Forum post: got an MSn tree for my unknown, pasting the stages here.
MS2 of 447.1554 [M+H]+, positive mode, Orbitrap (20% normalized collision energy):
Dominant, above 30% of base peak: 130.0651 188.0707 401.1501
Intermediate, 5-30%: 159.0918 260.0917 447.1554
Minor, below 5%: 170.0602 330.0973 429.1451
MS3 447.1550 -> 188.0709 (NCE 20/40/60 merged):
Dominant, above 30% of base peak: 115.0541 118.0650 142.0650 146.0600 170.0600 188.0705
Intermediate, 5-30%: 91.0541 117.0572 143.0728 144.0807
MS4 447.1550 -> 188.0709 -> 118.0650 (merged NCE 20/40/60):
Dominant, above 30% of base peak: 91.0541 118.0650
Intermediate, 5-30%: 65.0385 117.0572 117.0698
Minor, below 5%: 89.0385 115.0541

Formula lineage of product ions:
C25H23N2O6+ -(C14H13NO4)-> C11H10NO2+ -(C3H2O2)-> C8H8N+
Formula: C25H22N2O6
Smiles: O=C(COc1ccc2c3c(c(=O)oc2c1)CCC3)NC(Cc1c[nH]c2ccccc12)C(=O)O
